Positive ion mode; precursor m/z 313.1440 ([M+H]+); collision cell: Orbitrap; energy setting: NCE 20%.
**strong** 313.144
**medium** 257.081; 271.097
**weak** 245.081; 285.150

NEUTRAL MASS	312.1362
CANDIDATE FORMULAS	C14H23F3O2S (-1.2 ppm), C19H20O4 (+1.8 ppm), C14H21ClN4O2 (+4.5 ppm); 17 CHNOPSFCl formulas within 5 ppm
FORMULA	C19H20O4
RDBE	10
GROUPS	phenol, benzene ring
SMILES	C=CC(C)(C)c1c2c(c(O)c3ccc(=O)oc13)C=CC(C)(C)O2
NAME	nor-Dentatin
